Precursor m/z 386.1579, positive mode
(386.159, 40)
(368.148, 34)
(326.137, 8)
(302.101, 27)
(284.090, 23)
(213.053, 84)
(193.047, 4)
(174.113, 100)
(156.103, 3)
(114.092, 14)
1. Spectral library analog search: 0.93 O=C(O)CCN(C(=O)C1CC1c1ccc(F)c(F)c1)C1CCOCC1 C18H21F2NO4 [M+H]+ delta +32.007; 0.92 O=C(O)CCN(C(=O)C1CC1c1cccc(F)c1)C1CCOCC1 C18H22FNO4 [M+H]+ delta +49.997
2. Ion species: [M+H]+
3. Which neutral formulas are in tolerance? C19H22F3NO4 (+1.4 ppm), C20H18F3N5 (-2.1 ppm), C13H27N3O8S (-3.3 ppm), C15H29FNO5PS (+4.7 ppm), C19H23ClF3N3 (-6.8 ppm); 92 CHNOPSFCl formulas within 10 ppm
4. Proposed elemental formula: C19H22F3NO4
5. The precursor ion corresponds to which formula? C19H23F3NO4+
6. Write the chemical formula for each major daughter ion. 368.148 C19H21F3NO3+, 326.137 C17H19F3NO2+, 302.101 C14H15F3NO3+, 284.090 C14H13F3NO2+, 213.053 C11H8F3O+, 174.113 C8H16NO3+, 114.092 C6H12NO+
7. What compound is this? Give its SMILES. O=C(O)CCN(C(=O)C1CC1c1cccc(C(F)(F)F)c1)C1CCOCC1
8. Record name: 3-[N-(oxan-4-yl)-1-{2-[3-(trifluoromethyl)phenyl]cyclopropyl}formamido]propanoic acid
9. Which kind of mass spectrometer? Bruker timsTOF Pro 2
10. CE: 20 eV
11. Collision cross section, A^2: 187.9
